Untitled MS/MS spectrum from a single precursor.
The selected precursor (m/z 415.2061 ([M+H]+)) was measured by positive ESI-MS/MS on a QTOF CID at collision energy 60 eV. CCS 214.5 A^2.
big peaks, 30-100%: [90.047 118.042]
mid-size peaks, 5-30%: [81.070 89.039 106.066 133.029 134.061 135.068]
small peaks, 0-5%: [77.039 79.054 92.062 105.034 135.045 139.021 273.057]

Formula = C23H30N2O3S
Smiles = Cc1ccc(S(=O)(=O)Cc2ccc(C(=O)NCC3(N(C)C)CCCC3)cc2)cc1
Name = N-{[1-(dimethylamino)cyclopentyl]methyl}-4-[(4-methylbenzenesulfonyl)methyl]benzamide
